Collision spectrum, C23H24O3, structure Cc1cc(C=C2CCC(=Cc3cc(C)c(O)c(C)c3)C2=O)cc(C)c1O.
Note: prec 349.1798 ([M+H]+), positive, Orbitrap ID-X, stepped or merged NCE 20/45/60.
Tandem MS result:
- 135.0804 / 1.00
- 349.1802 / 0.58 <C23H25O3+>
- 161.0963 / 0.14 <C11H13O+>
- 146.0727 / 0.09 <C10H10O+>
- 184.0884 / 0.08 <C13H12O+>
- 173.0962 / 0.07 <C12H13O+>
- 105.0698 / 0.07 <C8H9+>
- 91.0541 / 0.07 <C7H7+>
- 199.1121 / 0.06 <C14H15O+>
- 159.0805 / 0.06 <C11H11O+>
- 79.0541 / 0.05 <C6H7+>
- 107.0855 / 0.05 <C8H11+>
